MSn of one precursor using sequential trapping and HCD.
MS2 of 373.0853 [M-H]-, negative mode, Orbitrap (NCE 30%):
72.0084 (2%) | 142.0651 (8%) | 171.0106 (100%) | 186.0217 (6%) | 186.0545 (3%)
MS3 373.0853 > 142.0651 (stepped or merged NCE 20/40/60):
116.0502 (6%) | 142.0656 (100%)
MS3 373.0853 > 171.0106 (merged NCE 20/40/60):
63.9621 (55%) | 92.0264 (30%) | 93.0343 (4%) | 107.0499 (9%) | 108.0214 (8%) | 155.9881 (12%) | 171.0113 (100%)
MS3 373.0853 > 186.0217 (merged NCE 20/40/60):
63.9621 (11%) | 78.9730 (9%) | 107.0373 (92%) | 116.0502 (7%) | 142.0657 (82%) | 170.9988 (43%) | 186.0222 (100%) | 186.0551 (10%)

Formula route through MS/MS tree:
C18H17N2O5S- -(C8H9NO5S)-> C10H8N-
C18H17N2O5S- -(C11H9NO2)-> C7H8NO3S-
Neutral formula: C18H18N2O5S. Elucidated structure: COc1ccc(S(=O)(=O)NC(Cc2c[nH]c3ccccc23)C(=O)O)cc1.
